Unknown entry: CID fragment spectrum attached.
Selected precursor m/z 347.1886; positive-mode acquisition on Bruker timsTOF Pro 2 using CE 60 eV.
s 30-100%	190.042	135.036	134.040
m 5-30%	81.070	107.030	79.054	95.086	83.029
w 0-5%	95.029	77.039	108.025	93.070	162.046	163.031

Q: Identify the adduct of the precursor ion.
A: [M+H]+
Q: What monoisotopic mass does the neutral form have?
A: 346.1805
Q: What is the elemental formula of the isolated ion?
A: C18H24FN4O2+
Q: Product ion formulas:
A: 190.042 C9H5FN3O+, 81.070 C6H9+, 79.054 C6H7+
Q: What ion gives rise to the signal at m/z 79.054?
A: C6H7+
Q: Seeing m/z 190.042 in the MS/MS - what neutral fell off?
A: C9H19NO
Q: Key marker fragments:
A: 77.039 = phenyl
Q: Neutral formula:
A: C18H23FN4O2
Q: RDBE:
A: 9
Q: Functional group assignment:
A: amide; alcohol; benzene ring; aryl fluoride
Q: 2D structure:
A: O=C(NC(CCO)C1CCCCC1)c1cnn(-c2ccc(F)cc2)n1
Q: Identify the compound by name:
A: N-(1-cyclohexyl-3-hydroxypropyl)-2-(4-fluorophenyl)-2H-1,2,3-triazole-4-carboxamide
